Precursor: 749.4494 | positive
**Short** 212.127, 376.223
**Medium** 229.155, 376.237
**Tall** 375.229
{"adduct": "[2M+H]+", "neutral_mass": "374.2206", "formula": "C21H30N2O4", "fragments": "375.229 C21H31N2O4+; 229.155 C11H21N2O3+", "smiles": "CCOC1CC(O)C12CCN(C(=O)NC1COc3c1ccc(C)c3C)CC2", "instrument": "Bruker timsTOF Pro 2", "collision_energy": "20 eV", "ccs": "281.1"}
